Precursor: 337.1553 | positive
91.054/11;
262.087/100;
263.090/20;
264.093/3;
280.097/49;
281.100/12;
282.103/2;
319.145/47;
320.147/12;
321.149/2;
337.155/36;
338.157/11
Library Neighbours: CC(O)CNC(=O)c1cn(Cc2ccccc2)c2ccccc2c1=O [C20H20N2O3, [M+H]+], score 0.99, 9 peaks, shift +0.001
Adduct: [M+H]+
Candidate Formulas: C15H23F3N2OS (-0.9 ppm), C12H22ClFN6O2 (+1.0 ppm), C20H20N2O3 (+1.9 ppm), C13H25N2O6P (+8.9 ppm); 52 CHNOPSFCl formulas within 10 ppm
Formula: C20H20N2O3
Fragments: 319.145 C20H19N2O2+; 262.087 C17H12NO2+; 91.054 C7H7+
Smiles: CC(CO)NC(=O)c1cn(Cc2ccccc2)c2ccccc2c1=O
Instrument: Bruker timsTOF Pro 2
Collision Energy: 20 eV
Ccs: 177.7
